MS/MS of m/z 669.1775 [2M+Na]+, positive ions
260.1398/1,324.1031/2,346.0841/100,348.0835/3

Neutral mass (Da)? 323.0940. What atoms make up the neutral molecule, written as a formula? C14H17N3O4S. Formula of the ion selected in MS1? C28H34N6NaO8S2+. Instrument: Bruker timsTOF Pro 2. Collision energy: 60 eV. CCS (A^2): 259.9.
